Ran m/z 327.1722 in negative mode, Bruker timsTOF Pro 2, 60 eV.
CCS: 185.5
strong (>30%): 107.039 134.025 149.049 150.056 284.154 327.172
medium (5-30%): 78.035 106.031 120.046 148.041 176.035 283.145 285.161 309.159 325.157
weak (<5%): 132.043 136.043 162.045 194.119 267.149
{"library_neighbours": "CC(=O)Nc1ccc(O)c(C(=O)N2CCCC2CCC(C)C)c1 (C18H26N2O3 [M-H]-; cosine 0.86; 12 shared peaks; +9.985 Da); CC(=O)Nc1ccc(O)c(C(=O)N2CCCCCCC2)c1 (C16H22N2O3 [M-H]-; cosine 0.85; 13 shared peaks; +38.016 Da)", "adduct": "[M-H]-", "candidate_formulas": "C16H25FN2O4 (-1.1 ppm), C19H24N2O3 (+2.4 ppm), C17H21FN6 (-5.2 ppm); 39 CHNOPSFCl formulas within 10 ppm", "formula": "C19H24N2O3", "fragments": "285.161 C17H21N2O2-; 284.154 C17H20N2O2-; 283.145 C17H19N2O2-; 150.056 C8H8NO2-; 149.049 C8H7NO2-; 134.025 C7H4NO2-; 107.039 C6H5NO-; 106.031 C6H4NO-", "smiles": "CC(=O)Nc1ccc(O)c(C(=O)N2CC3CC4CC(C3)CC2C4)c1"}
